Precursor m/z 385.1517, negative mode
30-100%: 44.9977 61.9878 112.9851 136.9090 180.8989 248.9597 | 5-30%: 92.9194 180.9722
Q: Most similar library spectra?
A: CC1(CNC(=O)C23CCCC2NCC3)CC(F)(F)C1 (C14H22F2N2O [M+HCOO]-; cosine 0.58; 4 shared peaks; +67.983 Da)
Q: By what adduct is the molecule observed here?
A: [M+HCOO]-
Q: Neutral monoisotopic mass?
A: 340.1535
Q: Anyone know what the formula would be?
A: C18H20N4O3
Q: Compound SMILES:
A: Cn1c(CNC(=O)Cn2cc(OC)c(=O)cc2C)nc2ccccc21
Q: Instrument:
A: Orbitrap ID-X
Q: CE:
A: stepped or merged NCE 15/20/60
